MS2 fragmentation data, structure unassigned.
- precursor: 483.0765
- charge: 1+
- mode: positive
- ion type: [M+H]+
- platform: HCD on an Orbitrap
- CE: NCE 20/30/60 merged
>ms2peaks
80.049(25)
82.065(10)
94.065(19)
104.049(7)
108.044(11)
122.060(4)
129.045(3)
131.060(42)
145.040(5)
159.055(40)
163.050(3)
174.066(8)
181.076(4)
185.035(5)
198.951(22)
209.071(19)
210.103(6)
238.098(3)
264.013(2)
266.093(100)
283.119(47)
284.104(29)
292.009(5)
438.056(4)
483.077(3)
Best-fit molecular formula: C21H19BrN6O3
Deduced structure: NC(=O)c1nn(CC(=O)N2C(C(=O)Nc3cccc(Br)n3)CC3CC32)c2ccccc12
Name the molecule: Complement factor D-IN-1
